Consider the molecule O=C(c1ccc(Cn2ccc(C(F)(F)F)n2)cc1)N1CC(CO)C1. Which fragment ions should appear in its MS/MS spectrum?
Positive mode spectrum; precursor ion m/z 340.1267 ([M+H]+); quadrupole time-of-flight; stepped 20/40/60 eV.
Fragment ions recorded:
S [> 30 %] | 89.0388 [C7H5+], 176.1078, 204.1026 [C12H14NO2+], 253.0590 [C12H8F3N2O+], 340.1276 [C16H17F3N3O2+]
M [5–30 %] | 118.0657 [C8H8N+], 146.0607, 225.0643 [C11H8F3N2+]
